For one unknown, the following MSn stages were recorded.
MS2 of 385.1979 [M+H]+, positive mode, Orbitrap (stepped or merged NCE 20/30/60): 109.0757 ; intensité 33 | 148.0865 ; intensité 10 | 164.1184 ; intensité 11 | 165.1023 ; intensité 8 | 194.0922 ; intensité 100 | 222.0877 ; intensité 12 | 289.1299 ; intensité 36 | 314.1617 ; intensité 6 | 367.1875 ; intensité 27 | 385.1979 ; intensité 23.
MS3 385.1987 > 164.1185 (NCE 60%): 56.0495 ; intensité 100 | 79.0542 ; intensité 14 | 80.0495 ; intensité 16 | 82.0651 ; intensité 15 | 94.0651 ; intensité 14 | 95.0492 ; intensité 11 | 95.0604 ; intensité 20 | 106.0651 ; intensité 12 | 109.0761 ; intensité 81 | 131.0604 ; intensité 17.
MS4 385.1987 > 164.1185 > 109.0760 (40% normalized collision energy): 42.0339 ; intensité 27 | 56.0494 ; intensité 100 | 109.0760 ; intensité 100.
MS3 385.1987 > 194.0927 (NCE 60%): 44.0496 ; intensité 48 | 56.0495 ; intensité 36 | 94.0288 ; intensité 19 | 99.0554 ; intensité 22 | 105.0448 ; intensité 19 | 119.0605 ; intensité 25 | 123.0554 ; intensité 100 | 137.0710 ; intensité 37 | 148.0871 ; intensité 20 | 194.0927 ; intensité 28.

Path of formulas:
C19H25N6O3+ -(C10H11N3O3)-> C9H14N3+ -(C3H5N)-> C6H9N2+
C19H25N6O3+ -(C10H13N3O)-> C9H12N3O2+
- Molecular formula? C19H24N6O3
- Deduced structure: Cc1c(C2OCCC2NC(=O)c2cc(N3CCNC(=O)C3)ccn2)cnn1C
